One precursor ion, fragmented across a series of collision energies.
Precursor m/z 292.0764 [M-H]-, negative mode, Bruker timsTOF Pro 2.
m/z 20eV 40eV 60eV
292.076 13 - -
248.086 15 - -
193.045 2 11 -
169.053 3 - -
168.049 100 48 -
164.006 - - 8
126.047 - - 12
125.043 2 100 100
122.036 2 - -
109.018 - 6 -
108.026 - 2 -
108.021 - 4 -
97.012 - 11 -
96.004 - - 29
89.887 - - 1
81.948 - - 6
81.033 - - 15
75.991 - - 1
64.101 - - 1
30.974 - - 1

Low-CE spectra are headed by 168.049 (C8H10NOS-); high-CE spectra are headed by 125.043 (C7H9S-).
fragments	248.086 C12H14N3OS-, 168.049 C8H10NOS-, 125.043 C7H9S-, 97.012 C5H5S-, 96.004 C5H4S-
formula	C13H15N3O3S
smiles	N(C(=O)c1ccc(CCC)s1)c1ccn(CC(=O)O)n1
name	2-[3-(5-propylthiophene-2-amido)-1H-pyrazol-1-yl]acetic acid
